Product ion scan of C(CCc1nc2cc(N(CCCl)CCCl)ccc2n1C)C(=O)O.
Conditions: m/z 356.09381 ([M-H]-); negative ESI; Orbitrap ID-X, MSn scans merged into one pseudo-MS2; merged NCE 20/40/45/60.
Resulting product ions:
{59.01329, 24} C2H3O2-;{92.02650, 5} C3H7ClN-;{240.07650, 3} C13H10N3O2-;{320.11578, 3} C16H19ClN3O2-;{356.09198, 100} C16H20Cl2N3O2-
